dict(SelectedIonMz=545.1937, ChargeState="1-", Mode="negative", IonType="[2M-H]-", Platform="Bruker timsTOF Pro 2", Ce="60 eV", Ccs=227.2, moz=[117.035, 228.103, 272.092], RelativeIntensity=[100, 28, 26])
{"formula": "C15H15NO4", "smiles": "O=C(O)C1CCCN(C(=O)c2coc3ccccc23)C1", "name": "1-(1-benzofuran-3-carbonyl)piperidine-3-carboxylic acid"}
